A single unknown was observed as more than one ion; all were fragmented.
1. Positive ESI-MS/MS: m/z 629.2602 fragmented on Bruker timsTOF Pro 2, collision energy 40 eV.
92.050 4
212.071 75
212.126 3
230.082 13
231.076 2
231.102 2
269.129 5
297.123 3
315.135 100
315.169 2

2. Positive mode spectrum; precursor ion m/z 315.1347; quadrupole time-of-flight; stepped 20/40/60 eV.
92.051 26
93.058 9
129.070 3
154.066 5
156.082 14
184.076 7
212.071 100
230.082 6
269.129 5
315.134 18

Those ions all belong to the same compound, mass 314.1265 from 629.2602 as [2M+H]+; 314.1274 from 315.1347 as [M+H]+.
Best-fit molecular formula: C17H18N2O4. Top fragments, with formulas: from the [2M+H]+ precursor, 315.135 C17H19N2O4+; 297.123 C17H17N2O3+; 269.129 C16H17N2O2+; 212.071 C13H10NO2+; 92.050 C6H6N+. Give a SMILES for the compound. CCC(NC(=O)c1cccc(OCc2cccnc2)c1)C(=O)O.
